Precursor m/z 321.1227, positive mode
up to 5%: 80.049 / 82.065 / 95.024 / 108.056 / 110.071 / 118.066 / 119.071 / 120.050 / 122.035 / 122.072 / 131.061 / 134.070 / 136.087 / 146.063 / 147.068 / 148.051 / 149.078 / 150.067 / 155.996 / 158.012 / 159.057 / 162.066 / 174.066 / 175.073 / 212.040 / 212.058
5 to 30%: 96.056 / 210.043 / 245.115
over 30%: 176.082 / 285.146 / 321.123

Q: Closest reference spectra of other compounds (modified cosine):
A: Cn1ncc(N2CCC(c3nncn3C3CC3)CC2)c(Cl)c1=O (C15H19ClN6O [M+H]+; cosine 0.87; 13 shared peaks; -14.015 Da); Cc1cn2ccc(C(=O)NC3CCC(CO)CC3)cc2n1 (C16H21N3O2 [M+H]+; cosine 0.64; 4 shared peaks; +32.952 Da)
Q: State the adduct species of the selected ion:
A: [M+H]+
Q: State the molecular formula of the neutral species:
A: C14H17ClN6O
Q: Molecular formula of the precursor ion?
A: C14H18ClN6O+
Q: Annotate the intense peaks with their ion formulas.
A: 285.146 C14H17N6O+; 245.115 C11H13N6O+; 210.043 C9H9ClN3O+; 176.082 C9H10N3O+; 96.056 C4H6N3+
Q: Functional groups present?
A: piperidine, aryl chloride
Q: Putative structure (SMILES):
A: O=c1[nH]ncc(N2CCC(c3nncn3C3CC3)CC2)c1Cl
Q: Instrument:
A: Bruker timsTOF Pro 2
Q: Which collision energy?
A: 20/40/60 eV combined
Q: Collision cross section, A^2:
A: 172.3
